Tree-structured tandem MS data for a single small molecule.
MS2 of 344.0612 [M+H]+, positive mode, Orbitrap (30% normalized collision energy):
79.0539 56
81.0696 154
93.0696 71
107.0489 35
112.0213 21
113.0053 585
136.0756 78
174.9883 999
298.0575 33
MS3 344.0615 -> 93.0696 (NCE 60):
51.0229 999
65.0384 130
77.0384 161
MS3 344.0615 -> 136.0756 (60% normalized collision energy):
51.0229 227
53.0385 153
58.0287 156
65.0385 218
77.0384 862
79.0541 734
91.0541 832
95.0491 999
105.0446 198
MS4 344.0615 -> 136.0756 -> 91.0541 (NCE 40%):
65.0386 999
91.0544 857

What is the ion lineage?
C14H18NO5S2+ -(C7H9NO5S2)-> C7H9+
C14H18NO5S2+ -(C6H8O4S2)-> C8H10NO+ -(CH3NO)-> C7H7+
Q: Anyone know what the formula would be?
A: C14H17NO5S2
Q: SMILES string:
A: CS(=O)(=O)c1ccc(CNC(=O)C2(C(=O)O)CC=CCC2)s1
